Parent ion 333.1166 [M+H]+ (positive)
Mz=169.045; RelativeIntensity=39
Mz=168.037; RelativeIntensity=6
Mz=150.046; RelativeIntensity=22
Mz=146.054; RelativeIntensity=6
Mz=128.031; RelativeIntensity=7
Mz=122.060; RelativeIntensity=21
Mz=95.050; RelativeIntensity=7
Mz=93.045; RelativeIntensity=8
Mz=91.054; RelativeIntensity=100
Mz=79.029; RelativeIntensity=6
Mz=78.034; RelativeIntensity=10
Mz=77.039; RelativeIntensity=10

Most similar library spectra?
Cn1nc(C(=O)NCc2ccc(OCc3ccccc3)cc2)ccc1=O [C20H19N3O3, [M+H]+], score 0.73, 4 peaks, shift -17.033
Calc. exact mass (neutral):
332.1085
So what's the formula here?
C16H14F2N4O2
Peak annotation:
168.037 C7H4F2N3+; 150.046 C7H5FN3+; 122.060 C7H8NO+; 95.050 C6H7O+; 91.054 C7H7+; 77.039 C6H5+
Are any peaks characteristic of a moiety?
91.054 = benzyl/tropylium, 77.039 = phenyl
RDB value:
11
SMILES:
c1(C(=O)NCc2ccccc2OC)ccc2nnc(C(F)F)n2c1
Which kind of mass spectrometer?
Bruker timsTOF Pro 2
Energy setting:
60 eV
CCS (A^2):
179.1
